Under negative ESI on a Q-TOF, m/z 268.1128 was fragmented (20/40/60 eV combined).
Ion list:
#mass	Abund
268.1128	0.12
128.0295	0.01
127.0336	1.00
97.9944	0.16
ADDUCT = [M-H]-
FORMULA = C12H19N3O2S
SMILES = CCc1csc(NC(=O)NC(C)C2CCCO2)n1
